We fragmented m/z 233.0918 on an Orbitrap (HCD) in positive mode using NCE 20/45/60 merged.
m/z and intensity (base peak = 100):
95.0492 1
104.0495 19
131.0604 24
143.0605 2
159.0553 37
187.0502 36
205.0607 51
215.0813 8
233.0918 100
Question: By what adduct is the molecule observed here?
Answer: [M+H]+
Question: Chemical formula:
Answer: C12H12N2O3
Question: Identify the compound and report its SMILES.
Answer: OC(=O)c1cn(CC)c2nc(C)ccc2c1=O
Question: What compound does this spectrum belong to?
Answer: nalidixic acid
Question: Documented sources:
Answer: Phaseolus vulgaris
